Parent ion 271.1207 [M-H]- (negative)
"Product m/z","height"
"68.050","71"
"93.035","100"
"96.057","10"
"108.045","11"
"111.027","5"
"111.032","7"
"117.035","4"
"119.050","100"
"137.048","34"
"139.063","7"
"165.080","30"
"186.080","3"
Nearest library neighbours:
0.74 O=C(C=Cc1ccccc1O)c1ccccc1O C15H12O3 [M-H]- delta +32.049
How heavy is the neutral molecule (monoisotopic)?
272.1273
Top-ranked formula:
C14H16N4O2
State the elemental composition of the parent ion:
C14H15N4O2-
Tentative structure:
c1nnn(CC)c1C(=O)NCC1Cc2ccccc2O1
Which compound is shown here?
N-[(2,3-dihydro-1-benzofuran-2-yl)methyl]-1-ethyl-1H-1,2,3-triazole-5-carboxamide
Instrument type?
Bruker timsTOF Pro 2
Energy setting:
40 eV
Collision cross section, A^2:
167.2
